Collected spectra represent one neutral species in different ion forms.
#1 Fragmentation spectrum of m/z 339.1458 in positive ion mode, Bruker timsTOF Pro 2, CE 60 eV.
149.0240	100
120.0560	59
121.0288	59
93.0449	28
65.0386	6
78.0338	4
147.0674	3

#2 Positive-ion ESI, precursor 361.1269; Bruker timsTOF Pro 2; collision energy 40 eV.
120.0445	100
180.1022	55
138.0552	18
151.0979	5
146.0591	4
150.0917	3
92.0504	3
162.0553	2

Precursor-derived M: 338.1385 from 339.1458 as [M+H]+; 338.1377 from 361.1269 as [M+Na]+.
formula: C18H18N4O3
fragments: from the [M+H]+ precursor, 149.0240 C8H5O3+, 121.0288 C7H5O2+, 120.0560 C6H6N3+, 78.0338 C5H4N+, 65.0386 C5H5+
smiles: CC(C)C(NC(=O)c1ccc2c(c1)OCO2)c1nnc2ccccn12
